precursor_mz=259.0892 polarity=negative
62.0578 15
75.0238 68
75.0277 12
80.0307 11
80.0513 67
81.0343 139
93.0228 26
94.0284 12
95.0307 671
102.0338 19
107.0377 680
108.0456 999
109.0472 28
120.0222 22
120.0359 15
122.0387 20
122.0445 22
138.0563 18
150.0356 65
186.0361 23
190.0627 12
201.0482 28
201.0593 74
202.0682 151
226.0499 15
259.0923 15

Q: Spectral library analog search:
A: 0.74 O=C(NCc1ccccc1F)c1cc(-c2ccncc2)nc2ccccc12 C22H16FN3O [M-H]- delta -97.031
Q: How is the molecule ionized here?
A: [M-H]-
Q: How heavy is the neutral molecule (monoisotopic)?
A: 260.0961
Q: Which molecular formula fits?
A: C14H13FN2O2
Q: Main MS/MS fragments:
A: 150.0356 C8H5FNO-; 108.0456 C6H6NO-; 107.0377 C6H5NO-; 95.0307 C6H4F-; 75.0238 C6H3-
Q: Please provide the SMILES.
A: Cn1cc(C(=O)NCc2cccc(F)c2)ccc1=O
Q: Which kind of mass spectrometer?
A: Bruker timsTOF Pro 2
Q: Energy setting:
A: 40 eV
Q: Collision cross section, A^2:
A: 162.8
